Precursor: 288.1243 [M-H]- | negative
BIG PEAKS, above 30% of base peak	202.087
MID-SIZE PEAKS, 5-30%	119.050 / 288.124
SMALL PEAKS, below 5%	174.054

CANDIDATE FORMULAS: C16H19NO4 (+0.6 ppm), C13H20FNO5 (-3.4 ppm), C9H16F5N5 (-3.5 ppm), C14H24FNS2 (-6.4 ppm); 22 CHNOPSFCl formulas within 10 ppm
FORMULA: C16H19NO4
SMILES: CC(CN(C(=O)c1ccc2c(c1)CCO2)C1CC1)C(=O)O
INSTRUMENT: Bruker timsTOF Pro 2
COLLISION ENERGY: stepped 20/40/60 eV
CCS: 178.8
